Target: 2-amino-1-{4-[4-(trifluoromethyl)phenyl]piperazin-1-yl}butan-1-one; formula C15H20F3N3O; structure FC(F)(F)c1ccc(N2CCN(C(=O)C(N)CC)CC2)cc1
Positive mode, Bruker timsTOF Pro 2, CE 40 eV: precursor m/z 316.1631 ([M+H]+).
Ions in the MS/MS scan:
# mz,rel. int.
231.1109,100
188.0688,67
211.1039,9
229.0941,8
119.0735,5
168.0636,4
214.0831,2
98.0600,2
71.0612,2
CCS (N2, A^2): 170.1
